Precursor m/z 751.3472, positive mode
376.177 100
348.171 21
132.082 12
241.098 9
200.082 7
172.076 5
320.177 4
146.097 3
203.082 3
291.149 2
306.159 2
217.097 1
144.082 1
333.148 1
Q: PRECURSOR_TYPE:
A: [2M+H]+
Q: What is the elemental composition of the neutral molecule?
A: C21H21N5O2
Q: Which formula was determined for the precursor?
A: C42H43N10O4+
Q: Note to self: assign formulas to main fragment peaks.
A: 376.177 C21H22N5O2+, 200.082 C11H10N3O+, 132.082 C9H10N+
Q: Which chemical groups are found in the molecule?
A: amide, lactam, benzene ring
Q: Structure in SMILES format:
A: Cc1ccc(-n2nnc(C(=O)Nc3ccc4c(c3)C(=O)N(C)CC4)c2C)cc1
Q: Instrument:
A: Bruker timsTOF Pro 2
Q: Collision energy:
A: 40 eV
Q: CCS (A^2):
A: 279.9
